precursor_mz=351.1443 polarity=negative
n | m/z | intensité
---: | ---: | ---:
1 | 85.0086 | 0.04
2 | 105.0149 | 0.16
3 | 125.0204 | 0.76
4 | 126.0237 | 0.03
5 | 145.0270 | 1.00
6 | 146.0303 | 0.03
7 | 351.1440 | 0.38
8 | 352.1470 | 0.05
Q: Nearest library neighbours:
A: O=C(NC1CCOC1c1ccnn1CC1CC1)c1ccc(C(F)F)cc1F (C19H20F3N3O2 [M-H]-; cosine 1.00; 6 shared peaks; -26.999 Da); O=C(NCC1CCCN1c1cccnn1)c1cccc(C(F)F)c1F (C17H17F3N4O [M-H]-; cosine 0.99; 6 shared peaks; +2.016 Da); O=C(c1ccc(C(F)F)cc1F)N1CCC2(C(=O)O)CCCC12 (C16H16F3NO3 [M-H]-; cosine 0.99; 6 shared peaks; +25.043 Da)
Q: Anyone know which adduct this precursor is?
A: [M-H]-
Q: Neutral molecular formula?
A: C17H19F3N4O
Q: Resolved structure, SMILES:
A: Cn1nccc1N1CCCC(NC(=O)c2cccc(C(F)F)c2F)C1
Q: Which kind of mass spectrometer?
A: Bruker timsTOF Pro 2
Q: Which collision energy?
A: 20/40/60 eV combined
Q: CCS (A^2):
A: 183.4
